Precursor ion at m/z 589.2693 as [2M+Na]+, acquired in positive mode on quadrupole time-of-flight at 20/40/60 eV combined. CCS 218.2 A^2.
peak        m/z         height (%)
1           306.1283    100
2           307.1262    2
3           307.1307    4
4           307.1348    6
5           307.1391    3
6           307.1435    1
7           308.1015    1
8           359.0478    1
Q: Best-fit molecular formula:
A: C12H20F3NO3
Q: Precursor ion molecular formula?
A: C24H40F6N2NaO6+
